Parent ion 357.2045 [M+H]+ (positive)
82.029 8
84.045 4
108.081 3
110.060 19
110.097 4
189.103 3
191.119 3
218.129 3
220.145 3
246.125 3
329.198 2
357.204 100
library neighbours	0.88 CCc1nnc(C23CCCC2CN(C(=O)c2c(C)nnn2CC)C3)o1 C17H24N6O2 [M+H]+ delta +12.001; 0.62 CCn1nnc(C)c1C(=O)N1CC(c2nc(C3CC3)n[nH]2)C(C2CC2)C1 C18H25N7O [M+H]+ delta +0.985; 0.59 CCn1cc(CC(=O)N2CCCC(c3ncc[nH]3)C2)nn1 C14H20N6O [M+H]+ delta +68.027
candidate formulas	C12H30Cl2N8 (+0.5 ppm), C16H33ClO6 (+1.8 ppm), C18H24N6O2 (+3.2 ppm), C15H28ClF3N4 (+5.0 ppm); 48 CHNOPSFCl formulas within 10 ppm
formula	C18H24N6O2
fragments	246.125 C13H16N3O2+, 220.145 C12H18N3O+, 189.103 C11H13N2O+, 110.097 C7H12N+, 108.081 C7H10N+
smiles	n1nc(C23CCCC2CN(C(=O)c2c(C)nnn2CC)C3)oc1C1CC1
instrument	Bruker timsTOF Pro 2
collision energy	20/40/60 eV combined
ccs	186.7
